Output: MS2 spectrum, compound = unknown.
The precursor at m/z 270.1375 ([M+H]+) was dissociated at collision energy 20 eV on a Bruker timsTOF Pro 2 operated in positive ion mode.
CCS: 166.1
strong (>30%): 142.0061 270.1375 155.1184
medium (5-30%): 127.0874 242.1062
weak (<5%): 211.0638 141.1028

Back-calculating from [M+H]+, 270.1375 - 1.0073 yields a neutral mass of 269.1302 Da.
Accurate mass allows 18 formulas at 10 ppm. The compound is C13H20ClN3O (+2.7 ppm, 5 rings plus double bonds).
Interpretation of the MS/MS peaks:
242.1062 C11H17ClN3O+, loss of ethylene (C2H4)
211.0638 C10H12ClN2O+, loss of C3H9N
155.1184 C8H15N2O+, loss of C5H6ClN
142.0061 C6H5ClNO+, loss of C7H16N2
127.0874 C6H11N2O+, loss of C7H10ClN
Explained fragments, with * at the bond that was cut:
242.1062 *CN(C(=O)c1cc(Cl)cn1C)C1CCNC1
211.0638 *C(*)N(CCC)C(=O)c1cc(Cl)cn1C
155.1184 *C(=O)N(CCC)C1CCNC1
142.0061 *C(=O)c1cc(Cl)cn1C
So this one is 4-chloro-1-methyl-N-propyl-N-(pyrrolidin-3-yl)-1H-pyrrole-2-carboxamide, C13H20ClN3O, with SMILES Cn1cc(Cl)cc1C(=O)N(CCC)C1CCNC1.
